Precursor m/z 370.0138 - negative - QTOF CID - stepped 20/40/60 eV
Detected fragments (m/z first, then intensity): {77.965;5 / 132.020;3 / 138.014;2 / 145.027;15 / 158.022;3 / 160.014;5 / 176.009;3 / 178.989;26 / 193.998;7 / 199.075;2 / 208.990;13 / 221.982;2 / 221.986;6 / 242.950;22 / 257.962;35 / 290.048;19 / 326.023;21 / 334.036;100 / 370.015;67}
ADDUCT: [M-H]-
FORMULA: C13H13ClF3NO4S
SMILES: O=C(O)C1CCN(S(=O)(=O)c2cc(C(F)(F)F)ccc2Cl)CC1
